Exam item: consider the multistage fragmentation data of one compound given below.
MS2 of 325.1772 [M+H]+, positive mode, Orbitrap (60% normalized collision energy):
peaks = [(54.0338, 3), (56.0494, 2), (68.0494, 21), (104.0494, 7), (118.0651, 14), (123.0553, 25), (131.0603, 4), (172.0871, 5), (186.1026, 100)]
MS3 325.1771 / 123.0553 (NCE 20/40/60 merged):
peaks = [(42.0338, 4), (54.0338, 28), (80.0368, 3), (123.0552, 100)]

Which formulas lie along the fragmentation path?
C17H21N6O+, minus C11H14N4 gives C6H7N2O+
formula	C17H20N6O
smiles	c1cccc(-c2nnc(CCNC(=O)c3cc(C)nn3C)n2C)c1
